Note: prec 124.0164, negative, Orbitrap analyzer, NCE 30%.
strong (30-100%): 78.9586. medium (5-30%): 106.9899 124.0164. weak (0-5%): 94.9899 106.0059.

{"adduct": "[M-H]-", "formula": "C2H8NO3P", "fragments": "106.9899 C2H4O3P-; 94.9899 CH4O3P-; 78.9586 O3P-", "rdbe": "0", "smiles": "NCCP(=O)(O)O", "name": "(2-Aminoethyl)phosphonic acid"}
